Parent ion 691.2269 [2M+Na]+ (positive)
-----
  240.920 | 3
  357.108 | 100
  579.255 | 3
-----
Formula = C16H19ClN4O2
Rdbe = 9
Instrument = Bruker timsTOF Pro 2
Collision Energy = stepped 20/60 eV
Ccs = 256.9
